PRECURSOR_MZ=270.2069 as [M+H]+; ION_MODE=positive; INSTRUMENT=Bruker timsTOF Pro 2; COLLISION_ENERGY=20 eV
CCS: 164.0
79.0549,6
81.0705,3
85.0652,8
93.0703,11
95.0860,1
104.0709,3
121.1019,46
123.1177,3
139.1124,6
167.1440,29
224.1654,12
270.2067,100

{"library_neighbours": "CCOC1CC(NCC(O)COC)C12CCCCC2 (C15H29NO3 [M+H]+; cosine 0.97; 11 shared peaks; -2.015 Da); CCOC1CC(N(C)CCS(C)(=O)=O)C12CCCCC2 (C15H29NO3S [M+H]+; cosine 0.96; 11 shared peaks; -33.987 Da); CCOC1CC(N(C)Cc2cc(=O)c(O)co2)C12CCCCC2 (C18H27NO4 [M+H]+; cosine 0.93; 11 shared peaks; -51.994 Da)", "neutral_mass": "269.1991", "candidate_formulas": "C15H27NO3 (+2.0 ppm), C13H24FN5 (-7.2 ppm), C8H24FN7O2 (+7.7 ppm)", "formula": "C15H27NO3", "smiles": "CCOC1CC(N(C)CCC(=O)O)C12CCCCC2"}
